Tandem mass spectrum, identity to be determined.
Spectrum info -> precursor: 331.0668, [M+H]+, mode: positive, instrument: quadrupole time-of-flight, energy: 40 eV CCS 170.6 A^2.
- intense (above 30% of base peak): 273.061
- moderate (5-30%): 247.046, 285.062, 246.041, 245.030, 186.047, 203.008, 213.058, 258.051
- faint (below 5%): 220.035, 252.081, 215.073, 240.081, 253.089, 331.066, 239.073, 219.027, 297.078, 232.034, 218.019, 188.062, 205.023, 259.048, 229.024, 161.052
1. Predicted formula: C15H11FN4O2S
2. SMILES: O=C1OCCC1Sc1ncnc2c1cnn2-c1ccc(F)cc1
